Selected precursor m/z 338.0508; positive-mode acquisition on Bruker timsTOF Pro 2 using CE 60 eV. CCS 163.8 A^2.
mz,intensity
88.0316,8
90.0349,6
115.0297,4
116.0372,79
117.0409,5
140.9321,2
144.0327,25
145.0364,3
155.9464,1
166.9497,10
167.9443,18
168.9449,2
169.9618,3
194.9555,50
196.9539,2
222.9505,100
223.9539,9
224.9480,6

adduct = [M+H]+
formula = C14H16BrN3O2
groups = amide; alcohol; pyridine; pyrazole; aryl bromide
smiles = n1cc(C(=O)N(C)CC2(CO)CC2)c2c(Br)cccn12
